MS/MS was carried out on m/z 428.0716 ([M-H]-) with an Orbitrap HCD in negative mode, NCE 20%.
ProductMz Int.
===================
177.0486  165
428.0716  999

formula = C18H18F3N3O2S2
smiles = FC(F)(F)c1cccc(S(=O)(=O)NCCn2nc(C)c(-c3ccsc3)c2C)c1
